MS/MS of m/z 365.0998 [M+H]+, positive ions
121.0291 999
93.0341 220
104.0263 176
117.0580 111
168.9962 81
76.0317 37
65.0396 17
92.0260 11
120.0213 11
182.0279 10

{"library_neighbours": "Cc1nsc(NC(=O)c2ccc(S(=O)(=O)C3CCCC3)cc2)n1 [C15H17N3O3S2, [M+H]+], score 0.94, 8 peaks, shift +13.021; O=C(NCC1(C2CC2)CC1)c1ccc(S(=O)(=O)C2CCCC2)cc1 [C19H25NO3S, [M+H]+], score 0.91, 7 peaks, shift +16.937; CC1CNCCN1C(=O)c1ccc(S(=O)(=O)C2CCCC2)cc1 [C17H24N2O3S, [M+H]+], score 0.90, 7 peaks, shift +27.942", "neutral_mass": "364.0915", "candidate_formulas": "C14H18F6O2S (-1.8 ppm), C15H14F2N6OS (+2.0 ppm), C17H20N2O3S2 (+2.7 ppm), C18H13FN6S (+5.2 ppm), C14H22Cl2N4OS (+9.3 ppm); 136 CHNOPSFCl formulas within 10 ppm", "formula": "C17H20N2O3S2", "precursor_ion": "C17H21N2O3S2+", "smiles": "Cc1csc(N(C)C(=O)c2ccc(S(=O)(=O)C3CCCC3)cc2)n1", "instrument": "Bruker timsTOF Pro 2", "collision_energy": "60 eV", "ccs": "192.6"}
